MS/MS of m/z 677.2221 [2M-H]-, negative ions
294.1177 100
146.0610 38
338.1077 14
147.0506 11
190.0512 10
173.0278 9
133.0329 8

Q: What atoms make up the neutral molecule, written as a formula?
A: C16H21NO5S
Q: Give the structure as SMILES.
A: CC(C(=O)O)c1cccc(NC(=O)CS(=O)(=O)C2CCCC2)c1
Q: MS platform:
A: Bruker timsTOF Pro 2
Q: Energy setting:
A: 40 eV
Q: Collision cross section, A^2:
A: 244.4
